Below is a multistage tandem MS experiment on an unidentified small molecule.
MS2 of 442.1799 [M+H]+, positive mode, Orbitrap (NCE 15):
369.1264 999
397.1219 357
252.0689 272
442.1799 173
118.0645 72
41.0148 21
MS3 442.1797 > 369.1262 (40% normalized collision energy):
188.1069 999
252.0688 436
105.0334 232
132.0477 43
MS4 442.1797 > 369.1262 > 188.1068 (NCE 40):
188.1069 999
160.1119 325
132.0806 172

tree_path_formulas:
C23H28N3O4S+ -(C3H7NO)-> C20H21N2O3S+
{"formula": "C23H27N3O4S", "smiles": "CCNC(=O)C1Cc2ccccc2N1C(=O)c1ccc(S(=O)(=O)N2CCCCC2)cc1"}
